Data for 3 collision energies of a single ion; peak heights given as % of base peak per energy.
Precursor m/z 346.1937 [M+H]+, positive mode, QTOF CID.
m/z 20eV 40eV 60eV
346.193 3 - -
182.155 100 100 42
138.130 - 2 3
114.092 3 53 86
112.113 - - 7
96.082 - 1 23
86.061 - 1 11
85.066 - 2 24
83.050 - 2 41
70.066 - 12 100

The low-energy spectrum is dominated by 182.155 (C11H20NO+), the high-energy spectrum by 70.066 (C4H8N+).
Q: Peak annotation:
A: 182.155 C11H20NO+, 114.092 C6H12NO+, 96.082 C6H10N+, 85.066 C5H9O+, 83.050 C5H7O+, 70.066 C4H8N+
Q: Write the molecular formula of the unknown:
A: C19H24FN3O2
Q: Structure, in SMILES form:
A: Fc1ccccc1-c1noc(CN(CC2CCCO2)C2CCCC2)n1
